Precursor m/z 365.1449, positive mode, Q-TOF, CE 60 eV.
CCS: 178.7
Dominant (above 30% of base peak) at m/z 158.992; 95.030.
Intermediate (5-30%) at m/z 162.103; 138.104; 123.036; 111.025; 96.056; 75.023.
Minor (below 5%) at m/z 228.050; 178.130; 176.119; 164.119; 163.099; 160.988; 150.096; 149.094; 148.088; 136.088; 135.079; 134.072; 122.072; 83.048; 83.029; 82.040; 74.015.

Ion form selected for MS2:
[M+H]+
Formulas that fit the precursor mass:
C25H17FN2 (+0.1 ppm), C11H27Cl2FN6S (-0.8 ppm), C17H21FN4O2S (+1.9 ppm); 100 CHNOPSFCl formulas within 10 ppm
Molecular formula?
C17H21FN4O2S
Formula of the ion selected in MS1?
C17H22FN4O2S+
SMILES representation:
O=S(=O)(c1ccccc1F)N1CCCC1c1nnc2n1CCCCC2
